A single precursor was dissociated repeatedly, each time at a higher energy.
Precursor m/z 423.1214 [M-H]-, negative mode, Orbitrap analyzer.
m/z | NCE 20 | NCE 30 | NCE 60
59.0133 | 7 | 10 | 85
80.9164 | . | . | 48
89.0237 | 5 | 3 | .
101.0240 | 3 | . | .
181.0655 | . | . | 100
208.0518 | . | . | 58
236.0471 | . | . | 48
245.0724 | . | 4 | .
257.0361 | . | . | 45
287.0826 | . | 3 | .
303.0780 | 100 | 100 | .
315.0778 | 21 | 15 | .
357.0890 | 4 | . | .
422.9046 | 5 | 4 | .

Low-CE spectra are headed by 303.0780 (C17H16ClO3-); high-CE spectra are headed by 181.0655 (C13H9O-).
1. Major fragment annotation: 315.0778 C18H16ClO3-, 303.0780 C17H16ClO3-, 236.0471 C15H8O3-, 181.0655 C13H9O-, 59.0133 C2H3O2-
2. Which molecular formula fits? C21H25ClO7
3. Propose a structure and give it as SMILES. c1cc(OCC)ccc1Cc1cc(C2(O)OC(CO)C(O)C(O)C2O)ccc1Cl
4. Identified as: Dapagliflozin impurity
